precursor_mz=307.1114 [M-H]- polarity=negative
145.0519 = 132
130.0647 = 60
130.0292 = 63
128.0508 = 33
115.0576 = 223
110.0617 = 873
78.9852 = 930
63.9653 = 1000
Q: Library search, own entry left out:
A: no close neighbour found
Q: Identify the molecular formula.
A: C15H20N2O3S
Q: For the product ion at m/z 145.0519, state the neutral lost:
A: C6H12NO2S
Q: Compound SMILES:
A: CC1CS(=O)(=O)CC1NC(=O)NC1CC1c1ccccc1
Q: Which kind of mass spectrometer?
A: Bruker timsTOF Pro 2
Q: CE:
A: 60 eV
Q: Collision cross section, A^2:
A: 174.0
